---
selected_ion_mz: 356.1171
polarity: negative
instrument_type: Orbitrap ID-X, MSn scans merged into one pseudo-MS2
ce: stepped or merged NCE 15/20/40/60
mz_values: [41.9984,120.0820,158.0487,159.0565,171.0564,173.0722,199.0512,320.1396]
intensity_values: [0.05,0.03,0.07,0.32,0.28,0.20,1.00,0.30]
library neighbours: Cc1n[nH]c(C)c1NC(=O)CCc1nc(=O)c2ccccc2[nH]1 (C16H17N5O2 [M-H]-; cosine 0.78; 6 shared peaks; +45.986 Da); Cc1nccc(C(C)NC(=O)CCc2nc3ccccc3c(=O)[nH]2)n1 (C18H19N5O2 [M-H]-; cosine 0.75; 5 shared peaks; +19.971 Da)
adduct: [M+Cl]-
neutral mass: 321.1477
formula: C19H19N3O2
precursor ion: C19H19ClN3O2-
smiles: CCc1ccccc1NC(=O)COc1nc(C)nc2ccccc12
